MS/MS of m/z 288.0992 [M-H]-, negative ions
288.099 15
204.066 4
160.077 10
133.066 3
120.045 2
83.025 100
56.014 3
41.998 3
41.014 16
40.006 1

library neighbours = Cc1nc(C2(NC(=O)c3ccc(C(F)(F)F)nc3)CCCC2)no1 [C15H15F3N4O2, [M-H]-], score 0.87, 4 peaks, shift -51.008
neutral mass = 289.1063
candidate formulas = C14H15N3O4 (+0.8 ppm), C14H21ClFNS (-0.9 ppm), C8H21Cl2N5O2 (-2.6 ppm), C11H22ClF2NOS (-4.8 ppm), C12H20NO5P (-5.0 ppm); 17 CHNOPSFCl formulas within 5 ppm
formula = C14H15N3O4
fragments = 204.066 C11H10NO3-, 160.077 C10H10NO-, 83.025 C3H3N2O-, 41.998 CNO-, 41.014 CHN2-
rdbe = 9
smiles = CCC(NC(=O)c1cccc(C(=O)O)c1)c1noc(C)n1
instrument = Orbitrap ID-X, MSn scans merged into one pseudo-MS2
collision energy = NCE 20/30/40/60 merged
